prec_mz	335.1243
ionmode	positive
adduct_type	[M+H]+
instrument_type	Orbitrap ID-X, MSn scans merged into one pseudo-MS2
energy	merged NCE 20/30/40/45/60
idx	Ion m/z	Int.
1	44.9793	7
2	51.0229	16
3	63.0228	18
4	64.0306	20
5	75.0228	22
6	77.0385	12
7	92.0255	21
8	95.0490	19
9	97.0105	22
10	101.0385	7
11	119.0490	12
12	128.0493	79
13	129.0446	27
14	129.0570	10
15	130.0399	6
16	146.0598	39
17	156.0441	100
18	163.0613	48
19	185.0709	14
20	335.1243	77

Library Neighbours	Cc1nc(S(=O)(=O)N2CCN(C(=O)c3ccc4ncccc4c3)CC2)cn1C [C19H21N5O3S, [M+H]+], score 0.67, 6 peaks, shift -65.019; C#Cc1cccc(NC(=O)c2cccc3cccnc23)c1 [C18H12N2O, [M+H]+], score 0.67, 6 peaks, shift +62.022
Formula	C17H14N6O2
Fragments	185.0709 C11H9N2O+; 163.0613 C7H7N4O+; 156.0441 C10H6NO+; 129.0570 C9H7N+; 128.0493 C9H6N+; 77.0385 C6H5+
Diagnostic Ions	77.0385 = phenyl
Smiles	COc1ccc2nnc(CNC(=O)c3ccc4ncccc4c3)n2n1
